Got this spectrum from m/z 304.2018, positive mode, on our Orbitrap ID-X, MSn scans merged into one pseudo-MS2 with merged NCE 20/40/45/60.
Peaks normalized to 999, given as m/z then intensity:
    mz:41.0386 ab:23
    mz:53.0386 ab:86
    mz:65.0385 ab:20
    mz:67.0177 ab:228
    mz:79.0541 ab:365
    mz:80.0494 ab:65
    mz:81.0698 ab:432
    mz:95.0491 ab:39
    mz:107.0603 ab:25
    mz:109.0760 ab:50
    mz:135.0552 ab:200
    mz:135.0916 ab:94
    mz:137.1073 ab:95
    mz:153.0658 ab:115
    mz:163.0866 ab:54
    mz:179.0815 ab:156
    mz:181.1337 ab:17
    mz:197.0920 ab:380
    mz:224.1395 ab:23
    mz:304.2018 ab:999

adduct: [M+H]+
candidate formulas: C17H25N3O2 (-0.5 ppm), C10H25N9S (-2.8 ppm), C12H25F4N3O (+3.8 ppm), C10H22FN9O (+4.6 ppm); 6 CHNOPSFCl formulas within 5 ppm
formula: C17H25N3O2
precursor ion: C17H26N3O2+
fragments: 179.0815 C9H11N2O2+, 137.1073 C8H13N2+, 135.0916 C8H11N2+, 135.0552 C7H7N2O+, 81.0698 C6H9+, 79.0541 C6H7+, 67.0177 C4H3O+, 53.0386 C4H5+
smiles: CCn1nc2c(c1C(=O)NCC=CC1CC1)CC(C)OC2C
